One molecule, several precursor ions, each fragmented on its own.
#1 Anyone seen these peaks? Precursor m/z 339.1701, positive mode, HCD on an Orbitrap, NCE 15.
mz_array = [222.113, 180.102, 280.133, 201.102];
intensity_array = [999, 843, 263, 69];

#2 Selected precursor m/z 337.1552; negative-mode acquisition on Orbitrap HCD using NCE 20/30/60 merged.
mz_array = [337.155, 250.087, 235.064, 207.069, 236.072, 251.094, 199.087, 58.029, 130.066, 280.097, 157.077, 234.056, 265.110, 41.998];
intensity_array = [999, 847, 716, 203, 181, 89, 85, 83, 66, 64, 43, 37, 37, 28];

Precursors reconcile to 338.1628 from 339.1701 as [M+H]+, 338.1625 from 337.1552 as [M-H]-.
Chemical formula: C20H22N2O3. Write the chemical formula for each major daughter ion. from the [M-H]- precursor, 251.094 C16H13NO2-, 250.087 C16H12NO2-, 199.087 C12H11N2O-, 130.066 C9H8N-, 58.029 C2H4NO-. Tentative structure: COc1cccc(C(CNC(C)=O)c2c[nH]c3ccccc23)c1OC.
